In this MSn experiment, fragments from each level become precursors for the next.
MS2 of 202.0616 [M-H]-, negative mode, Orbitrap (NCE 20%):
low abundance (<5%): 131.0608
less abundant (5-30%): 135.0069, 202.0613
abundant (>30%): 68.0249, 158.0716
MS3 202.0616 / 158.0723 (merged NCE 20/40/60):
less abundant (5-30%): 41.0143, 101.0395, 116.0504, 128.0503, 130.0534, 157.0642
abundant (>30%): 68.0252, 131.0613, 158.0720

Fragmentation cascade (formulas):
C10H8N3O2-, minus CO2 gives C9H8N3-
Question: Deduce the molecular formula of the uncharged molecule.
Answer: C10H9N3O2
Question: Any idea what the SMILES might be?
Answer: c1c(Cn2cncn2)cccc1C(=O)O
